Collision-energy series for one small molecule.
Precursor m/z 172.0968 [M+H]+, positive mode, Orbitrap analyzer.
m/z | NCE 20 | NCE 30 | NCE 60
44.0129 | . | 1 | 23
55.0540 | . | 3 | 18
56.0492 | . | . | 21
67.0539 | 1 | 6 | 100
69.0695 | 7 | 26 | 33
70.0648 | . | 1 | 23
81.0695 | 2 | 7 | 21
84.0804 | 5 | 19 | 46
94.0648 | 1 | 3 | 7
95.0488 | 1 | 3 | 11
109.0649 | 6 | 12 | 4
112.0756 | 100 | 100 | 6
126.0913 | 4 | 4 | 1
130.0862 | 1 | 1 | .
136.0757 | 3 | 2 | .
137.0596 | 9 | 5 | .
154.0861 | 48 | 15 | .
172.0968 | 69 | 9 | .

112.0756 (C6H10NO+) rules the low-energy spectrum, and 67.0539 (C5H7+) rules the high-energy one.
Formula	C8H13NO3
Name	2-(7-oxoazepan-2-yl)acetic acid
Smiles	O=C(O)CC1CCCCC(=O)N1
